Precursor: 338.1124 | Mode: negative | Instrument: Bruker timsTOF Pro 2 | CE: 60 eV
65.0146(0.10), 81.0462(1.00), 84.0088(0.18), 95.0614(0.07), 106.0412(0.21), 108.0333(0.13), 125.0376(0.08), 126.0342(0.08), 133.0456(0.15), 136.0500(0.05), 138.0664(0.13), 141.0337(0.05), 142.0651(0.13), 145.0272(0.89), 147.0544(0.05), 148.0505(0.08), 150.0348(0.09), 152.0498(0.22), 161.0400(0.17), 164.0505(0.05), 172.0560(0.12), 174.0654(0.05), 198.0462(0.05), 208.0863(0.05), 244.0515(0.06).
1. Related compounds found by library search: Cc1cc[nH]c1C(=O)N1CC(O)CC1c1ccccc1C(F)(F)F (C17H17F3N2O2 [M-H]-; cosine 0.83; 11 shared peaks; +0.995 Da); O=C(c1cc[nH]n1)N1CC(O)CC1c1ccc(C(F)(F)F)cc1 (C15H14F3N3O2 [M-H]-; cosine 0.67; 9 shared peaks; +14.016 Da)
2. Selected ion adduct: [M-H]-
3. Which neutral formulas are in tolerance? C16H16F3N3O2 (+0.6 ppm), C13H20ClF6N (+2.4 ppm), C9H21F4N5S2 (+6.6 ppm); 64 CHNOPSFCl formulas within 10 ppm
4. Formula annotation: C16H16F3N3O2
5. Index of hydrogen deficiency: 9
6. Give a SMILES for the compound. Cc1cc(C(=O)N2CC(O)CC2c2ccccc2C(F)(F)F)[nH]n1
